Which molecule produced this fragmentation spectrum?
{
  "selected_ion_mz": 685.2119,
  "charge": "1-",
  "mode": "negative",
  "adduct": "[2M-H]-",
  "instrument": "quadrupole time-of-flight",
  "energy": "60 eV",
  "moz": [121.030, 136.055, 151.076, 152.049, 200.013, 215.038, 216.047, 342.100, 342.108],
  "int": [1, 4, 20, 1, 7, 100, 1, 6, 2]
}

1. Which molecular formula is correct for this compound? C15H21NO6S
2. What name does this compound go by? 1-(4,5-dimethoxy-2-methylbenzenesulfonyl)piperidine-2-carboxylic acid
3. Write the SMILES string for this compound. COc1cc(C)c(S(=O)(=O)N2CCCCC2C(=O)O)cc1OC
